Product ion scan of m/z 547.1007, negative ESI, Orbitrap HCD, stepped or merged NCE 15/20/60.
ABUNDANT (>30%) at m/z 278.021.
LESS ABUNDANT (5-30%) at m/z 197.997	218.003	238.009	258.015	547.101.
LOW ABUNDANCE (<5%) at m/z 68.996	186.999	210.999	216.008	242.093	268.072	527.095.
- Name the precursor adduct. [M-H]-
- Anyone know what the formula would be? C23H16F8N4O3
- Enter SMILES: c1(Oc2ccc(NC(=O)Nc3cc(C(F)(C(F)(F)F)C(F)(F)F)ccc3F)cc2)ccnc(C(=O)NC)c1
- Putative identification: APS6-45
